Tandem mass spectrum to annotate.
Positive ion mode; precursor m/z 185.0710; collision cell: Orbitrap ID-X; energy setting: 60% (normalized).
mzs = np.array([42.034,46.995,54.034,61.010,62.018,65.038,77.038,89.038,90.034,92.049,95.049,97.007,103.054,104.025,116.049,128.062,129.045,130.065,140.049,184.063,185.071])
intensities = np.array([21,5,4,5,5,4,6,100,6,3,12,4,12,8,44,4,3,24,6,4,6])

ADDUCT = [M+H-H2O]+
NEUTRAL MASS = 202.0742
PRECURSOR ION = C11H9N2O+
FRAGMENTS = 184.063 C11H8N2O+; 140.049 C10H6N+; 104.025 C7H4O+; 95.049 C6H7O+; 89.038 C7H5+; 77.038 C6H5+
DIAGNOSTIC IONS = 77.038 = phenyl
FORMULA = C11H10N2O2
RDBE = 8
GROUPS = carboxylic acid, benzene ring, pyrazole
SMILES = Cc1ccn(-c2ccccc2C(=O)O)n1
NAME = 2-(3-methyl-1H-pyrazol-1-yl)benzoic acid
